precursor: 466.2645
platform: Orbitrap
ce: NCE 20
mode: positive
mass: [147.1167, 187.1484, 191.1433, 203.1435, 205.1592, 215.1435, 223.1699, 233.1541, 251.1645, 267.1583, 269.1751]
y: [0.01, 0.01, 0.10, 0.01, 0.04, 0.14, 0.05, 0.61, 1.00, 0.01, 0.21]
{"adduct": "[M+NH4]+", "formula": "C21H36O10", "precursor_ion": "C21H40NO10+", "fragments": "269.1751 C15H25O4+; 251.1645 C15H23O3+; 233.1541 C15H21O2+; 215.1435 C15H19O+; 191.1433 C13H19O+", "class": "Lipids and lipid-like molecules > Prenol lipids > Terpene glycosides", "np_class": "Terpenoids / Sesquiterpenoids / Guaiane sesquiterpenoids", "smiles": "CC(C)(OC1OC(CO)C(O)C(O)C1O)C1CCC(O)(CO)C2CC(=O)C(C)(O)C2C1", "name": "Atractyloside A", "reported_from": "Atractylodes lancea, Atractylodes japonica, Atractylodes macrocephala"}
